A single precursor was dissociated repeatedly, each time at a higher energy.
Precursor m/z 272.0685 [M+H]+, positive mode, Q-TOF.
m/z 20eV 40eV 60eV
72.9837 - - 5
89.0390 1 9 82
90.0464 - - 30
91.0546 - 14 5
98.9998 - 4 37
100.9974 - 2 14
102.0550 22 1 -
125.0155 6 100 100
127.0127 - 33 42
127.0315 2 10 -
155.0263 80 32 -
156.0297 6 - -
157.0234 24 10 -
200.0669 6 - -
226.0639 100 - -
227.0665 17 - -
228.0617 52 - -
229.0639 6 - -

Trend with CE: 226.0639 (C11H13ClNO2+) dominant early, 125.0155 (C7H6Cl+) dominant late.
Fragments: 226.0639 C11H13ClNO2+; 155.0263 C8H8ClO+; 127.0315 C7H8Cl+; 125.0155 C7H6Cl+; 102.0550 C4H8NO2+; 98.9998 C5H4Cl+; 91.0546 C7H7+; 90.0464 C7H6+
Formula: C12H14ClNO4
Smiles: Cc1c(Cl)cccc1OCC(=O)NC(C)C(=O)O
